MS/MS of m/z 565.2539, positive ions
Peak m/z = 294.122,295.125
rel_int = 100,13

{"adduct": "[2M+Na]+", "formula": "C15H17N3O2", "instrument": "Bruker timsTOF Pro 2", "collision_energy": "40 eV", "ccs": "236.2"}
